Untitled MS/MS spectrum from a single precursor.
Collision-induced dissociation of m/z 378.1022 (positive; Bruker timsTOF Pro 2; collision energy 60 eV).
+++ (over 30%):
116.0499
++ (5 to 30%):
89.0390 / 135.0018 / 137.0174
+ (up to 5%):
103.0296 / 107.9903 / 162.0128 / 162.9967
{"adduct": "[M+H]+", "formula": "C19H15N5O2S", "smiles": "N#Cc1ccc(CN2CCC(NC(=O)c3nc4cccnc4s3)C2=O)cc1"}
